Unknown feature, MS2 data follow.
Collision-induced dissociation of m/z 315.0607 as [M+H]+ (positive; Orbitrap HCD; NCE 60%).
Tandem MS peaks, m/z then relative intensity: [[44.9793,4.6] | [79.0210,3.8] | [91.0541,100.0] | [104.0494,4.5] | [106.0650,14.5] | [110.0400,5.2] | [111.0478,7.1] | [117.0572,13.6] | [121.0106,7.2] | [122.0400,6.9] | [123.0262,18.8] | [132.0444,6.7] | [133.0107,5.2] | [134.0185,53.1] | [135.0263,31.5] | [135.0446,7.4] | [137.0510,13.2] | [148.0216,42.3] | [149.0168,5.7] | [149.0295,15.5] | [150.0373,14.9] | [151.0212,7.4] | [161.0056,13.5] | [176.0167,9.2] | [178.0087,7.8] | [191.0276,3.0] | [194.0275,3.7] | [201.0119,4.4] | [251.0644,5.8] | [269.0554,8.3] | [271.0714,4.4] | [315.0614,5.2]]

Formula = C16H11FN2O2S
Name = NF-kappaBeta activator 1
Smiles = O=C(O)c1cccc(-c2csc(Nc3ccccc3F)n2)c1
